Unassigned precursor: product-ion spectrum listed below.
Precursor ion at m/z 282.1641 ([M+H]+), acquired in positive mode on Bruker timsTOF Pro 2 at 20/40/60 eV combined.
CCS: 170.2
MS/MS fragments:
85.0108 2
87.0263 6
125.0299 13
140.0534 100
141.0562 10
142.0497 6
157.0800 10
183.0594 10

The [M+H]+ assignment implies a neutral mass of 282.1641 - 1.0073 = 281.1568 Da.
Entry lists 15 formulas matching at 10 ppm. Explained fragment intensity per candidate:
C11H24FN3O2S -1.8 ppm, 12%
C14H23N3OS +2.3 ppm, 90%
C12H28NO2PS -3.6 ppm, 5%
C13H25ClFNO2 +3.7 ppm, 7%
C7H20FN9S +7.8 ppm, 84%
Scoring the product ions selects C14H23N3OS (mass error +2.3 ppm, RDBE 5).
Consistent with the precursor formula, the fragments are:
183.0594 C8H11N2OS+, loss of C6H13N
157.0800 C7H13N2S+, loss of C7H11NO
140.0534 C7H10NS+, loss of C7H14N2O
125.0299 C6H7NS+, loss of C8H17N2O
Pieces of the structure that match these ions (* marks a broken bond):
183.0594 *C(=O)NC(C)c1ncc(CC)s1
157.0800 *NC(C)c1ncc(CC)s1
140.0534 *C(C)c1ncc(CC)s1
Output: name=1-[1-(5-ethyl-1,3-thiazol-2-yl)ethyl]-3-[(1-ethylcyclopropyl)methyl]urea; formula=C14H23N3OS; smiles=CCc1cnc(C(C)NC(=O)NCC2(CC)CC2)s1
